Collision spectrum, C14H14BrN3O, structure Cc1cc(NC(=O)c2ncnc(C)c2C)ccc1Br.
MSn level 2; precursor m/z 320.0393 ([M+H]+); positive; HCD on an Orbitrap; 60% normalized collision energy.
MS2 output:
strong (>30%): 66.034
medium (5-30%): 53.038 80.049 107.060 [C6H7N2+] 135.055 [C7H7N2O+] 302.029 [C14H13BrN3+]
